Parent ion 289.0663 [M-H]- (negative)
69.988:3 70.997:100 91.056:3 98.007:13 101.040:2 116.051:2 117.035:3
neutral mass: 290.0725
formula: C14H14N2O3S
fragments: 98.007 C4H4NS-; 91.056 C7H7-
smiles: Cc1ncsc1C(=O)NC(Cc1ccccc1)C(=O)O
name: (2S)-2-[(4-methyl-1,3-thiazol-5-yl)formamido]-3-phenylpropanoic acid
instrument: Bruker timsTOF Pro 2
collision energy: 60 eV
